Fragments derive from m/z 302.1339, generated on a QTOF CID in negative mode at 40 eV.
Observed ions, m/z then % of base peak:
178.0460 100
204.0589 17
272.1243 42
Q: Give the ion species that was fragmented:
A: [M-H]-
Q: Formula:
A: C16H21N3OS
Q: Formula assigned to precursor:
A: C16H20N3OS-
Q: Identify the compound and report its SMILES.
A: Cc1sc2ncnc(NC3CCC4(CC3)COC4)c2c1C
